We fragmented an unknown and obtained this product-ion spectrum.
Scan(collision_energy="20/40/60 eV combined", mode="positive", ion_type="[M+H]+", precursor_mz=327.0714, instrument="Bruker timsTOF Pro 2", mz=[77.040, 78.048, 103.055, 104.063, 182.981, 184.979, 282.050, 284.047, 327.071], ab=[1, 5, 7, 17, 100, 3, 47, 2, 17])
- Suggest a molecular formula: C14H19BrN2O2
- Which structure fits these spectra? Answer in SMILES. COC1CC(C(N)=O)N(Cc2ccc(C)cc2Br)C1
